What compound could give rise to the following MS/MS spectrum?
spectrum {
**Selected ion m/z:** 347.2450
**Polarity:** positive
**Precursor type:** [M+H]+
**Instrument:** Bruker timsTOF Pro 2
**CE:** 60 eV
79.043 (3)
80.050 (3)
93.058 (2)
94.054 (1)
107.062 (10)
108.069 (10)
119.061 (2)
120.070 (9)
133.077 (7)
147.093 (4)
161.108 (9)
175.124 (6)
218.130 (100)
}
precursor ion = C19H31N4O2+
fragments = 218.130 C12H16N3O+; 161.108 C10H13N2+; 120.070 C7H8N2+; 108.069 C6H8N2+; 107.062 C6H7N2+
formula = C19H30N4O2
groups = aniline nitrogen, urea, pyridine, piperidine, morpholine
smiles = CCC1(C)CN(C(=O)NCC2CCN(c3ccncc3)CC2)CCO1
name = 2-ethyl-2-methyl-N-{[1-(pyridin-4-yl)piperidin-4-yl]methyl}morpholine-4-carboxamide
